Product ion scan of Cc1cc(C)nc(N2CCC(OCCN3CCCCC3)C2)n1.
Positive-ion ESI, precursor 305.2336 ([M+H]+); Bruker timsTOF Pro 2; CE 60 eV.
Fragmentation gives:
78.0336/285, 107.0605/999, 112.1122/803, 136.0871/384, 160.0878/297, 161.0947/660, 174.1028/413, 176.1188/674
Ion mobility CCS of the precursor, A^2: 168.6
